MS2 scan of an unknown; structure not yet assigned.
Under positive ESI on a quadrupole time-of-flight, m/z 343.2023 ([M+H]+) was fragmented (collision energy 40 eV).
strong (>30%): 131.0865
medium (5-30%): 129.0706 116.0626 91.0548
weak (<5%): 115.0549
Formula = C20H26N2O3
Smiles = CC(=O)N1CCOC2CCN(C(=O)C3(c4ccccc4C)CC3)CC21
